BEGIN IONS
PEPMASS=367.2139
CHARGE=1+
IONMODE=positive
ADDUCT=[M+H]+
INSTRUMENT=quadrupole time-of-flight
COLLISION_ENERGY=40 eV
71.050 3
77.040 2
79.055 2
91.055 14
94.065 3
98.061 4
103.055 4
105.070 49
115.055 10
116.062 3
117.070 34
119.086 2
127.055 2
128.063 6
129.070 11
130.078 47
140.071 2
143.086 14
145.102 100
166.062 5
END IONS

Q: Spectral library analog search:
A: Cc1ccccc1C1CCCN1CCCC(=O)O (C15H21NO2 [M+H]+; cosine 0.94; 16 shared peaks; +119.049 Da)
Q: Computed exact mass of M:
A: 366.2056
Q: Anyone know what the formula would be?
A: C21H26N4O2
Q: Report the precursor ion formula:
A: C21H27N4O2+
Q: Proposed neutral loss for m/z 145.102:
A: C10H14N4O2
Q: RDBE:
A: 11
Q: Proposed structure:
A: Cc1ccccc1C1CC(N(C(=O)c2cn(C3CCOC3)nn2)C2CC2)C1
